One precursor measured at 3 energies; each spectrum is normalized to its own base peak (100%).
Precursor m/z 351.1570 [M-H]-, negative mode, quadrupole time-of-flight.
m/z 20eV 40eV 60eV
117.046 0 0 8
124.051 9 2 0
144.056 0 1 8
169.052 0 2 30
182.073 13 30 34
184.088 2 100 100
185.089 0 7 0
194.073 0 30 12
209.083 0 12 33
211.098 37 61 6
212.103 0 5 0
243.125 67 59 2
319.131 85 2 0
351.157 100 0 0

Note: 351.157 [C18H19N6O2-] is the top peak at low CE, replaced by 184.088 [C11H10N3-] once the energy is high.
Identify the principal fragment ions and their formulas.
319.131 C17H15N6O-; 243.125 C13H15N4O-; 211.098 C12H11N4-; 209.083 C12H9N4-; 194.073 C12H8N3-; 184.088 C11H10N3-; 182.073 C11H8N3-; 169.052 C9H5N4-
Top-ranked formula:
C18H20N6O2
Translate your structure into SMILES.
COC1CC(c2nc(-c3cccnc3)c[nH]2)N(C(=O)Cn2cccn2)C1
